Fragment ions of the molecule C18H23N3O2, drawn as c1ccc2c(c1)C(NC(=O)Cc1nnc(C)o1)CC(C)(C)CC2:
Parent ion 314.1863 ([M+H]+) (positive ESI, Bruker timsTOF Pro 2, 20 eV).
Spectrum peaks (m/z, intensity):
30-100%: 117.0703 [C9H9+] 131.0863 [C10H11+] 142.0609 [C5H8N3O2+] 173.1328 [C13H17+].
CCS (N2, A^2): 242.3
